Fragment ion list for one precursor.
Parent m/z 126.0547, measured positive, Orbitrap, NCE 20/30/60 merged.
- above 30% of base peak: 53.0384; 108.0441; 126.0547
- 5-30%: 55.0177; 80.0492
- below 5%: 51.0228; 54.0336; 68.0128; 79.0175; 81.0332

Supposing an [M+H]+ ion, M works out to 126.0547 - 1.0073 = 125.0474 Da.
The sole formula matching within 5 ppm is C6H7NO2, at -2.0 ppm with RDBE 4.
Formulas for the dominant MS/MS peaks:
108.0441 C6H6NO+, loss of water (H2O)
80.0492 C5H6N+, loss of CH2O2
Substructure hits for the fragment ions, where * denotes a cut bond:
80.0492 *c1ccc(*)nc1
Biosynthetic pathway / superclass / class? Alkaloids / Nicotinic acid alkaloids / Pyridine alkaloids
Annotated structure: 6-(hydroxymethyl)pyridin-3-ol (C6H7NO2), OCc1ccc(O)cn1
